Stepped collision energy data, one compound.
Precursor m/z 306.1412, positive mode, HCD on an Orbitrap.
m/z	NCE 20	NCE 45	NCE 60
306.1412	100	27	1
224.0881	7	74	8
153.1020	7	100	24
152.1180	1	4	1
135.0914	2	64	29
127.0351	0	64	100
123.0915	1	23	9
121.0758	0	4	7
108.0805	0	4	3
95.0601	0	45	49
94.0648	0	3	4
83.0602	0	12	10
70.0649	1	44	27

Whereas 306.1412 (C16H18F2N3O+) is the most intense fragment under gentle conditions, 127.0351 (C7H5F2+) prevails under harsh ones.
Q: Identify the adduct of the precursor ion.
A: [M+H]+
Q: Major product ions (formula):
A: 224.0881 C12H12F2NO+, 135.0914 C8H11N2+, 127.0351 C7H5F2+, 123.0915 C7H11N2+, 95.0601 C5H7N2+, 83.0602 C4H7N2+, 70.0649 C4H8N+
Q: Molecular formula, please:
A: C16H17F2N3O
Q: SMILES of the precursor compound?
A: C(C1CN(C(=O)Cc2ccc(F)cc2F)C1)n1cc(C)cn1
